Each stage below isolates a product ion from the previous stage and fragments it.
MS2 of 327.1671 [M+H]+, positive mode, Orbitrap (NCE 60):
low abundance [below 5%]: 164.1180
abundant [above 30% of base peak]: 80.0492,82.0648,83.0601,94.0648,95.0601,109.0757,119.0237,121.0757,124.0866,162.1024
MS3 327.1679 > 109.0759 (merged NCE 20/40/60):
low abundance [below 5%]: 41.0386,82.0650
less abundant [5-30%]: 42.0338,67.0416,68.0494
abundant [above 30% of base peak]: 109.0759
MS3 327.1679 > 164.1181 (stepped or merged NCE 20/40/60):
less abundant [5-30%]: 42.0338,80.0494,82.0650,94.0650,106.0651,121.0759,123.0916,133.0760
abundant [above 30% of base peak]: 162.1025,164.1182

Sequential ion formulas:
C15H19N8O+ -(C9H10N6O)-> C6H9N2+
C15H19N8O+ -(C6H5N5O)-> C9H14N3+
Question: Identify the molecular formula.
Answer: C15H18N8O
Question: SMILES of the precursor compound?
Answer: O=C(NC1CN(C)CC1c1cncn1C)c1ccn2nnnc2c1
